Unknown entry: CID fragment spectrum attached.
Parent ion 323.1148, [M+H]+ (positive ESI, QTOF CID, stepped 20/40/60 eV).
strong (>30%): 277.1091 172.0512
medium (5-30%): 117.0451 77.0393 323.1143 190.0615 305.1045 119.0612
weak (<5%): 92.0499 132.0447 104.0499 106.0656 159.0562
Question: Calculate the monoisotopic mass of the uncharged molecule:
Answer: 322.1066
Question: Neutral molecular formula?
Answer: C17H14N4O3
Question: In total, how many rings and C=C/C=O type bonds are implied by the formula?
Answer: 13
Question: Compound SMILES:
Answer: O=C(O)Cc1cccc(NC(=O)c2ncn(-c3ccccc3)n2)c1
